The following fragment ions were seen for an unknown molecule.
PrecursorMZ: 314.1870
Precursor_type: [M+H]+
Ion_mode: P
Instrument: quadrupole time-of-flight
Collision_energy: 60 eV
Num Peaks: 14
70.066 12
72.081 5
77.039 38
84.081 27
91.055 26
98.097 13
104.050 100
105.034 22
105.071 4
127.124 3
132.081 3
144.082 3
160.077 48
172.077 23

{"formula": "C18H23N3O2", "smiles": "CCC1C(=O)NCCCN1Cc1oc(-c2ccccc2)nc1C"}
